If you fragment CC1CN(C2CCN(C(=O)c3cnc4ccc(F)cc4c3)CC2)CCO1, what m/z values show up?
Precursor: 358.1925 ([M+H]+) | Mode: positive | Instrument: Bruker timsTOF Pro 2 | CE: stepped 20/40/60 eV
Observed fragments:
# > 30 %
146.0406 174.0361 358.1935
# 5–30 %
257.1094
# ≤ 5 %
119.0301 126.0343 154.0405 176.0514
